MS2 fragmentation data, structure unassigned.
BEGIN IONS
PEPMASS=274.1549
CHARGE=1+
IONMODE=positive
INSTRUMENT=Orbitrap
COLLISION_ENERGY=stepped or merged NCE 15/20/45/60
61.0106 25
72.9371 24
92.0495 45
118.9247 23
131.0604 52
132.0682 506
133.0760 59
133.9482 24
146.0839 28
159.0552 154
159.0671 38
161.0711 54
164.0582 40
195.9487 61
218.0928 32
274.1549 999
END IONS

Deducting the [M+H]+ adduct from the precursor gives 274.1549 - 1.0073 = 273.1476 Da.
8 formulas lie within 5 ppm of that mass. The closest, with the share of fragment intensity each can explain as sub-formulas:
C15H19N3O2 -0.4 ppm, 83%
C10H20ClN7 +2.8 ppm, 4%
C8H19N9S -2.9 ppm, 57%
C12H20FN3O3 -4.6 ppm, 4%
m/z 159.0552: C9H7N2O+ (C15H19N3O2); unassigned (C8H19N9S).
Scoring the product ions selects C15H19N3O2 (mass error -0.4 ppm, RDBE 8).
Taking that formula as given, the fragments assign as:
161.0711 C9H9N2O+, loss of C6H11NO
159.0552 C9H7N2O+, loss of C6H13NO
133.0760 C8H9N2+, loss of C7H11NO2
132.0682 C8H8N2+, loss of C7H12NO2
131.0604 C8H7N2+, loss of C7H13NO2
These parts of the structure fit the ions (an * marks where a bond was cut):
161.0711 *C(=O)c1ccc2c(c1)ncn2C
159.0552 *C(=O)c1ccc2c(c1)ncn2C
133.0760 *c1ccc2c(c1)ncn2C
132.0682 *c1ccc2c(c1)ncn2C
The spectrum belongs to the C15H19N3O2 compound CCC1COCCN1C(=O)c1ccc2c(c1)ncn2C.
